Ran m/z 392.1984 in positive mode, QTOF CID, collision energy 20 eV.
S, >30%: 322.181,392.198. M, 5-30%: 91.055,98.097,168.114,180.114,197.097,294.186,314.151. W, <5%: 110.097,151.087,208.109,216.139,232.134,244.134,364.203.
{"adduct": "[M+H]+", "neutral_mass": "391.1896", "fragments": "322.181 C21H24NO2+, 294.186 C20H24NO+, 180.114 C9H14N3O+, 98.097 C6H12N+, 91.055 C7H7+", "diagnostic_ions": "91.055 = benzyl/tropylium", "formula": "C23H25N3O3", "smiles": "c1cccc(Cc2ccccc2OCC(=O)N2CCCCCC2c2ncon2)c1"}
